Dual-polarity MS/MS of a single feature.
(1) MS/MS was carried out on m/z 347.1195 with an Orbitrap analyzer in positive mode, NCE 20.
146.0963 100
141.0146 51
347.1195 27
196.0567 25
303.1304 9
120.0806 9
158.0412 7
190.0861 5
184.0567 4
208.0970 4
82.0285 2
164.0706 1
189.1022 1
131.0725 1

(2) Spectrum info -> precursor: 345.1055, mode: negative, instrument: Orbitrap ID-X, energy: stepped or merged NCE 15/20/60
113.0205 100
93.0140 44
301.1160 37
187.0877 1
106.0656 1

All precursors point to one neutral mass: 346.1122 from 347.1195 as [M+H]+, 346.1128 from 345.1055 as [M-H]-.
Determine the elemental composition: C18H16F2N2O3. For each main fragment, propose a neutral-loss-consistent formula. from the [M-H]- precursor, 301.1160 C17H15F2N2O-, 113.0205 C6H3F2-, 93.0140 C6H2F-. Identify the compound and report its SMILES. Cc1ccc(N2CC(CNC(=O)c3c(F)cccc3F)OC2=O)cc1.
